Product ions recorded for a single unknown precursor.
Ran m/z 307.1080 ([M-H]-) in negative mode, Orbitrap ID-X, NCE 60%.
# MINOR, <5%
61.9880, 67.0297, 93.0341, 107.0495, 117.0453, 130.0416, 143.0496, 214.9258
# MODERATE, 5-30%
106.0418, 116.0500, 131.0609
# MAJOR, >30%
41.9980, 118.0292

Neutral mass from [M-H]-: 307.1080 + 1.0073 = 308.1153 Da.
Of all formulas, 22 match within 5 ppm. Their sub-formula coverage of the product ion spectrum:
C13H17ClN6O +0.1 ppm, 96%
C8H14F2N8O3 -1.4 ppm, 98%
C18H16N2O3 -2.6 ppm, 98%
C9H18FN6O3P -3.0 ppm, 98%
Result: C18H16N2O3 (-2.6 ppm, RDBE 12). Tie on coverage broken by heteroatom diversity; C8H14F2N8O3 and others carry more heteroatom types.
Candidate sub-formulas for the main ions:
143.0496 C10H7O-, loss of C8H8N2O2
131.0609 C8H7N2-, loss of C10H8O3
118.0292 C7H4NO-, loss of C11H11NO2
116.0500 C8H6N-, loss of C10H9NO3
107.0495 C7H7O-, loss of C11H8N2O2
106.0418 C7H6O-, loss of C11H9N2O2
41.9980 CNO-, loss of C17H15NO2; cyanate
Substructure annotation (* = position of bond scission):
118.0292 *N=Cc1ccccc1O*
107.0495 *C(O)c1ccccc1
106.0418 *C(O)c1ccccc1
Taken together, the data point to C#CCOc1ccccc1C=NNC(=O)C(O)c1ccccc1 (C18H16N2O3).
